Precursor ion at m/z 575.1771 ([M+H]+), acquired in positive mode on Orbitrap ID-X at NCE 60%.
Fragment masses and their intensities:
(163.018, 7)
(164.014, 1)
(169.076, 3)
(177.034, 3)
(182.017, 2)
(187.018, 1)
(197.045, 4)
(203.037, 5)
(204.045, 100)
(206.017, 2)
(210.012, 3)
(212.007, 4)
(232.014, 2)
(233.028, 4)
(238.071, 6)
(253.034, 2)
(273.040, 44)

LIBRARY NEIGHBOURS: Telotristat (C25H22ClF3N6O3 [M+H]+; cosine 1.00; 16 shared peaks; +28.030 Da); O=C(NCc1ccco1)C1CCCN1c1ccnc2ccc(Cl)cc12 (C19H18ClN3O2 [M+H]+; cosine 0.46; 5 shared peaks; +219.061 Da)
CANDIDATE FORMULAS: C27H26ClF3N6O3 (-1.5 ppm), C17H37F2N4O9PS2 (-1.6 ppm), C20H37Cl2F4N4O2PS (+1.8 ppm), C26H32ClN6O3PS (+2.7 ppm), C21H31ClN8O7S (-4.7 ppm); 373 CHNOPSFCl formulas within 5 ppm
FORMULA: C27H26ClF3N6O3
PRECURSOR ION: C27H27ClF3N6O3+
SMILES: CCOC(=O)C(N)Cc1ccc(-c2cc(OC(c3ccc(Cl)cc3-n3ccc(C)n3)C(F)(F)F)nc(N)n2)cc1
NAME: Telotristat ethyl
